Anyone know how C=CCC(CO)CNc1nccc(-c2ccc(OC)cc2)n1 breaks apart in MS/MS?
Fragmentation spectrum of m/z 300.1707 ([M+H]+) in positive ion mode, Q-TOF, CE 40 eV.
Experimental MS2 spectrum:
mz = [214.098, 202.098, 226.098, 185.072, 187.075, 240.114, 159.080, 199.075, 79.054, 81.070, 228.113, 225.090, 282.160, 171.080, 158.061, 197.095, 211.075, 201.090, 239.142, 300.171]
intensity = [1.00, 0.56, 0.36, 0.29, 0.22, 0.16, 0.11, 0.11, 0.09, 0.08, 0.06, 0.05, 0.05, 0.05, 0.04, 0.04, 0.03, 0.03, 0.03, 0.03]
assignment = ["C12H12N3O+", "C11H12N3O+", "C13H12N3O+", "C11H9N2O+", "", "C14H14N3O+", "", "", "C6H7+", "C6H9+", "C13H14N3O+", "", "C17H20N3O+", "", "", "", "", "", "", "C17H22N3O2+"]
CCS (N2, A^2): 174.7
